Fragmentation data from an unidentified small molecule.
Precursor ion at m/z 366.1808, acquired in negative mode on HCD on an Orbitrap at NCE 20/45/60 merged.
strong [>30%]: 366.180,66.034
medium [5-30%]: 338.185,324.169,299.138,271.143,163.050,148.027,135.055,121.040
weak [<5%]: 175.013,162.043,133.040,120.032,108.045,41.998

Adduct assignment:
[M-H]-
Formula:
C21H25N3O3
Identify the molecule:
N-(3-oxo-3,4-dihydro-2H-1,4-benzoxazin-7-yl)-2-[1-(1H-pyrrol-1-ylmethyl)cyclohexyl]acetamide
Output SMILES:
C1(=O)COc2cc(NC(=O)CC3(Cn4cccc4)CCCCC3)ccc2N1
